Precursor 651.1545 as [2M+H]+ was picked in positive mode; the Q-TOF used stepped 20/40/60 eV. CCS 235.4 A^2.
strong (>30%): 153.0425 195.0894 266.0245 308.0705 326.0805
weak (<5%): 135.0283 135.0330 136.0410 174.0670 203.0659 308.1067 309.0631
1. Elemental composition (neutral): C13H15N3O5S
2. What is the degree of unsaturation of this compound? 8
3. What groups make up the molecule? carboxylic acid, aniline nitrogen, sulfonamide, benzene ring, imidazole
4. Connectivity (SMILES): CCCOc1ccc(C(=O)O)cc1NS(=O)(=O)c1c[nH]cn1
5. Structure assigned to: 3-(1H-imidazole-4-sulfonamido)-4-propoxybenzoic acid
